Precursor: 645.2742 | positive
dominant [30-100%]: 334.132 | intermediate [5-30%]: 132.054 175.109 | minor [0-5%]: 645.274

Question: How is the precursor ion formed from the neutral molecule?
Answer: [2M+Na]+
Question: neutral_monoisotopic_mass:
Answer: 311.1416
Question: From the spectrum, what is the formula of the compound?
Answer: C13H21N5O2S
Question: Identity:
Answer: 1-ethyl-N-[5-methyl-4-(2-methylpropyl)-1H-pyrazol-3-yl]-1H-pyrazole-4-sulfonamide
Question: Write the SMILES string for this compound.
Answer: CCn1cc(S(=O)(=O)Nc2n[nH]c(C)c2CC(C)C)cn1
Question: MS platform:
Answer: Bruker timsTOF Pro 2
Question: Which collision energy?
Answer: stepped 20/40/60 eV
Question: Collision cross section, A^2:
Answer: 250.3
